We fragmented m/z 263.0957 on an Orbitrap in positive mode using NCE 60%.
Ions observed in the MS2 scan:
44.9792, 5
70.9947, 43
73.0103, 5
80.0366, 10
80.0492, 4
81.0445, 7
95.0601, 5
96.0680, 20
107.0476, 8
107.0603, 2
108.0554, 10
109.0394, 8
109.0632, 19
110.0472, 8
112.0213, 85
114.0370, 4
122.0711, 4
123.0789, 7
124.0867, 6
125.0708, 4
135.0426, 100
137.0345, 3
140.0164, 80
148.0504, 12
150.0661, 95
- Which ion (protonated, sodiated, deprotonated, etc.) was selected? [M+H]+
- What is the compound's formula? C12H14N4OS
- Tentative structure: c1nc(NC)ccc1NC(=O)c1sc(C)nc1C
